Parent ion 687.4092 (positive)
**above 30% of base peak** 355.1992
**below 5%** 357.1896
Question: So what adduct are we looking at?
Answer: [2M+Na]+
Question: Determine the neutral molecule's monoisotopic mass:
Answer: 332.2100
Question: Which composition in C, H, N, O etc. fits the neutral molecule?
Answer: C19H28N2O3
Question: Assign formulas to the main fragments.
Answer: 355.1992 C19H28N2NaO3+
Question: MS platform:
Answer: Bruker timsTOF Pro 2
Question: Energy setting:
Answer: 20 eV
Question: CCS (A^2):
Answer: 266.6
